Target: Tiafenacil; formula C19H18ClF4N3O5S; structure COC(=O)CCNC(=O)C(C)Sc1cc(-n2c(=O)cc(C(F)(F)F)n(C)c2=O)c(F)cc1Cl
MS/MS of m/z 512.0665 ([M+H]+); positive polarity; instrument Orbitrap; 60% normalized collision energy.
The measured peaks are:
m_z: [57.9872, 58.9950, 104.0706, 110.0213, 152.0319, 186.9781, 187.9735, 195.0152, 201.9527, 201.9891, 229.9841, 381.0085]
i: [5, 53, 8, 25, 100, 5, 26, 12, 10, 5, 20, 5]
